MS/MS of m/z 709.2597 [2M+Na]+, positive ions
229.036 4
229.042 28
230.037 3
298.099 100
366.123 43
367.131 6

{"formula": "C18H21N3O2S", "smiles": "Cc1sc2nc(C(C)N3CC4C5C=CC(O5)C4C3)[nH]c(=O)c2c1C", "instrument": "Bruker timsTOF Pro 2", "collision_energy": "60 eV", "ccs": "246.7"}
